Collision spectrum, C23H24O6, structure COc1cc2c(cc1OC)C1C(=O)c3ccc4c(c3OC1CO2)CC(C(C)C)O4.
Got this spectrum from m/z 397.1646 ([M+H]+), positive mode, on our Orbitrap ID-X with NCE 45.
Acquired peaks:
135.0440 <39> [C8H7O2+] 139.0753 <46> [C8H11O2+] 149.0233 <30> [C8H5O3+] 151.0753 <19> [C9H11O2+] 159.0440 <77> [C10H7O2+] 162.0674 <11> [C10H10O2+] 163.0390 <20> [C9H7O3+] 167.0340 <29> 167.0703 <29> [C9H11O3+] 177.0547 <16> [C10H9O3+] 179.0703 <89> [C10H11O3+] 187.0391 <13> [C11H7O3+] 191.0703 <34> [C11H11O3+] 191.1063 <12> [C12H15O2+] 192.0780 <100> [C11H12O3+] 193.0856 <19> [C11H13O3+] 205.0860 <26> [C12H13O3+] 215.1068 <90> [C14H15O2+] 243.1017 <10> [C15H15O3+] 313.1071 <10> [C18H17O5+]
